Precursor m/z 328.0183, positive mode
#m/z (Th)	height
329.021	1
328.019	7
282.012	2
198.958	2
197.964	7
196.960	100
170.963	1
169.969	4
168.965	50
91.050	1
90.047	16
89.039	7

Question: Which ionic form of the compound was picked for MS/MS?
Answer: [M+H]+
Question: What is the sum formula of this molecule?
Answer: C13H14BrNO4
Question: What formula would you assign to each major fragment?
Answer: 196.960 C8H6BrO+; 168.965 C7H6Br+; 90.047 C7H6+; 89.039 C7H5+
Question: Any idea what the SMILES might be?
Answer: C1COC(C(=O)O)CN1C(=O)c1cc(Br)ccc1C
Question: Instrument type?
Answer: Bruker timsTOF Pro 2
Question: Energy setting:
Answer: 20/40/60 eV combined
Question: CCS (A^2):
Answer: 162.4
